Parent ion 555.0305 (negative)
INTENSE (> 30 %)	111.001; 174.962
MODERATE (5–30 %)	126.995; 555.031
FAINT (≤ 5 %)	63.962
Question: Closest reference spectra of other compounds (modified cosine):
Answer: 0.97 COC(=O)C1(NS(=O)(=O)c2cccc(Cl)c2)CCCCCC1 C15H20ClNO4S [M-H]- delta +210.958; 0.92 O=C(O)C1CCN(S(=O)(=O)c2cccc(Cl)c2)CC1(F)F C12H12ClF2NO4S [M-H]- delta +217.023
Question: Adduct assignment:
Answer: [M+Cl]-
Question: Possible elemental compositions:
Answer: C14H13F5N6O10 (-0.4 ppm), C22H15ClF2N4O7 (+2.6 ppm), C20H17ClF4N4O4S (+3.0 ppm), C18H19F2N4O8PS (-3.5 ppm); 336 CHNOPSFCl formulas within 5 ppm
Question: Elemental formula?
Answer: C20H17ClF4N4O4S
Question: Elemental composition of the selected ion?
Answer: C20H17Cl2F4N4O4S-
Question: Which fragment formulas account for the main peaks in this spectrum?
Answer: 174.962 C6H4ClO2S-; 111.001 C6H4Cl-
Question: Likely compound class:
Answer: Organoheterocyclic compounds > Azoles > Oxadiazoles
Question: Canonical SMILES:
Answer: NC(=O)C(CCC(F)(F)F)N(Cc1ccc(-c2ncon2)cc1F)S(=O)(=O)c1ccc(Cl)cc1
Question: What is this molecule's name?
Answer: Avagacestat
Question: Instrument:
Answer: Orbitrap ID-X, MSn scans merged into one pseudo-MS2
Question: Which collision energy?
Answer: merged NCE 15/20/40/60
